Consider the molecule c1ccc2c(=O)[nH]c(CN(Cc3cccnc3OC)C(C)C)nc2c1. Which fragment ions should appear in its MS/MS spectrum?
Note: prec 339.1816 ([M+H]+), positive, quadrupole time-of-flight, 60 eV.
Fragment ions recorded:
idx, mass, RA
1, 65.040, 46
2, 78.035, 37
3, 92.050, 1000
4, 94.066, 165
5, 122.061, 127
6, 147.056, 42
